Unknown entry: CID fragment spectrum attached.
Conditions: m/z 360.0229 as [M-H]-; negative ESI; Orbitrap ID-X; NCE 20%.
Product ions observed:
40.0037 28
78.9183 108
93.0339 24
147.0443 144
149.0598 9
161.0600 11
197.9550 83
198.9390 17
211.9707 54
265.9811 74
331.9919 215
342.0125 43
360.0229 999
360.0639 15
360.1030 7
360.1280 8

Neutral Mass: 361.0314
Diagnostic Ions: 78.9183 = bromide
Formula: C17H16BrNO3
Rdbe: 10
Smiles: O=C(NCC1(O)CCOc2ccccc21)c1cccc(Br)c1
